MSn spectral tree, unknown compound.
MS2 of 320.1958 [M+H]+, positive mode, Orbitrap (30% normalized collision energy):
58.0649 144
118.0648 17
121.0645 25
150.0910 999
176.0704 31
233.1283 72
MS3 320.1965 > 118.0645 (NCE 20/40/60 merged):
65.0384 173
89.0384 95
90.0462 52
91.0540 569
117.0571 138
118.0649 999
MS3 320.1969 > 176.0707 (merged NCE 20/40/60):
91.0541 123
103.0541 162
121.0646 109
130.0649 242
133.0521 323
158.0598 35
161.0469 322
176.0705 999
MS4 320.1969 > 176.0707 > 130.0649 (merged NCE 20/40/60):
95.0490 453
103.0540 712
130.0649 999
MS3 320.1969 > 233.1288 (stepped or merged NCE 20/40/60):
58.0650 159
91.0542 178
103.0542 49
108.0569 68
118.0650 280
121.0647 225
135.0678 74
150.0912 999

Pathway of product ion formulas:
C17H26N3O3+ -(C9H18N2O3)-> C8H8N+
C17H26N3O3+ -(C7H16N2O)-> C10H10NO2+ -(CH2O2)-> C9H8N+
C17H26N3O3+ -(C4H9NO)-> C13H17N2O2+
Formula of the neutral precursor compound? C17H25N3O3. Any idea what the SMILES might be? COc1ccccc1C(CNC(=O)NC1CC1)N1CCOCC1.
